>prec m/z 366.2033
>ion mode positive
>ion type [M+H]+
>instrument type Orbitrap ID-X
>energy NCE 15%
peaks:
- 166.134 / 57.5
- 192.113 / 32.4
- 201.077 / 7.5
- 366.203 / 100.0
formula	C19H23N7O
smiles	Cc1[nH]ncc1C1CCN(C(=O)Nc2cccc(-c3ncn(C)n3)c2)CC1
